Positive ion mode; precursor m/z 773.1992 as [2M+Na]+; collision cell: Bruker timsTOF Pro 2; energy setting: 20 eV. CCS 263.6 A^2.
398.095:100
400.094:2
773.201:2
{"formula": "C18H18FN3O3S", "rdbe": "11"}
